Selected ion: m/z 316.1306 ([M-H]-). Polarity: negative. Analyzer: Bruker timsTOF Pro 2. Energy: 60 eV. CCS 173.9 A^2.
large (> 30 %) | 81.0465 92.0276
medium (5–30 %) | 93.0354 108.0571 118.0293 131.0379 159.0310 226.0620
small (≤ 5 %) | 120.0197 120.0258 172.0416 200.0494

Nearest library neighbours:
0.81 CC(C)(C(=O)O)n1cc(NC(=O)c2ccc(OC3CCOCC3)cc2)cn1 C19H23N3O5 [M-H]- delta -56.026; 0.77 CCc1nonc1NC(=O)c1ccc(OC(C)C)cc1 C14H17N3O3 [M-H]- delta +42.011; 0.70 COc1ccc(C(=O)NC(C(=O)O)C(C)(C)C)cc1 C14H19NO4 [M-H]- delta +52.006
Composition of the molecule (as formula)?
C16H19N3O4
Structure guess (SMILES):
O(CC)c1ccc(C(=O)Nc2cnn(C(C)(C)C(=O)O)c2)cc1
Best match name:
2-[4-(4-ethoxybenzamido)-1H-pyrazol-1-yl]-2-methylpropanoic acid
